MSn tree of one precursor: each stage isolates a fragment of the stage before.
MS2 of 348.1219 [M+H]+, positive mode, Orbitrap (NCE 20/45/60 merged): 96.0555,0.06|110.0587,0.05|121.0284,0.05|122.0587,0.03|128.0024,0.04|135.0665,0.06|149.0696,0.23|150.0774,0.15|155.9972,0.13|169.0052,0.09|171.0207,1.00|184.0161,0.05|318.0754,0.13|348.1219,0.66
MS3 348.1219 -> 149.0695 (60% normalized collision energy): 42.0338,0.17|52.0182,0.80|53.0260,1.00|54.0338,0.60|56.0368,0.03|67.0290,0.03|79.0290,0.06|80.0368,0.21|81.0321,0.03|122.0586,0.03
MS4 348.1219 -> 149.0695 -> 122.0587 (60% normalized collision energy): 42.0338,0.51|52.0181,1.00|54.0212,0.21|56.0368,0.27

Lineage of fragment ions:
C16H19ClN5O2+ -(C10H12ClO2)-> C6H7N5+ -(CHN)-> C5H6N4+
Formula	C16H18ClN5O2
Smiles	CCOc1c(Cl)cc(CNc2ccc3nc(C)nn3n2)cc1OC
Name	N-[(3-chloro-4-ethoxy-5-methoxyphenyl)methyl]-2-methyl-[1,2,4]triazolo[1,5-b]pyridazin-6-amine
